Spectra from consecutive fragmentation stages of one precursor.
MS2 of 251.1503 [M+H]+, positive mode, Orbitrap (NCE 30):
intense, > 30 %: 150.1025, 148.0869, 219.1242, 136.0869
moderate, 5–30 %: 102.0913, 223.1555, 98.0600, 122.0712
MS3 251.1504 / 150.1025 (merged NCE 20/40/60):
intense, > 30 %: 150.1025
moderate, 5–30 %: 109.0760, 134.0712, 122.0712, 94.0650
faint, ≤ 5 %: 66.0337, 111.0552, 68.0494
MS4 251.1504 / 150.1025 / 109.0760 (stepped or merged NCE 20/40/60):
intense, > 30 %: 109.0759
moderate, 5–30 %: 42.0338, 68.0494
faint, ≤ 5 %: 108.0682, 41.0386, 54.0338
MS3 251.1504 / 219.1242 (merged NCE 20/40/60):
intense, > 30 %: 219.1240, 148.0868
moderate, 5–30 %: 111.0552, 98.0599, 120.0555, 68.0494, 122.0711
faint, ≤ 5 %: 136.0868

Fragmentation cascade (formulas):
C12H19N4O2+, minus C4H7NO2 gives C8H12N3+, minus C2H3N gives C6H9N2+
C12H19N4O2+, minus CH4O gives C11H15N4O+
Question: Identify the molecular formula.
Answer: C12H18N4O2
Question: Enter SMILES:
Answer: COCCN1CCN(c2nccc(C)n2)CC1=O
